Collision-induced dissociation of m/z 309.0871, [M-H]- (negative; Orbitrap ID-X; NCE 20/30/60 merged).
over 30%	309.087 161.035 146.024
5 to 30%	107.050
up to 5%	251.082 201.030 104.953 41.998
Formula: C17H14N2O4
Groups: amide, imide, benzene ring
Smiles: c1ccc(OCC(=O)NN2C(=O)c3ccccc3C2=O)c(C)c1
